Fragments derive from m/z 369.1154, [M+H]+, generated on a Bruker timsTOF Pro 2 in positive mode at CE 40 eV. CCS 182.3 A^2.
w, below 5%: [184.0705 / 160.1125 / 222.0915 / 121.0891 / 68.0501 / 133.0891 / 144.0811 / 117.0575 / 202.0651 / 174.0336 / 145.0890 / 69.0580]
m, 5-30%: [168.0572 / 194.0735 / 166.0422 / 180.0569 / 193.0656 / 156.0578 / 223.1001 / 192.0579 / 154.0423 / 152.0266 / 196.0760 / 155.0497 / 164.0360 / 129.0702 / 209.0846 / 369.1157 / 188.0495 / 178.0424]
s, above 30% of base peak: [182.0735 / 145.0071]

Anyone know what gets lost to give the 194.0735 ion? C5H9N3O2S. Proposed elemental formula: C16H21ClN4O2S. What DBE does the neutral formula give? 8. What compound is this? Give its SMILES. Cc1c(Cl)cccc1N1CCCN(S(=O)(=O)c2cnn(C)c2)CC1. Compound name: 1-(3-chloro-2-methylphenyl)-4-[(1-methyl-1H-pyrazol-4-yl)sulfonyl]-1,4-diazepane.
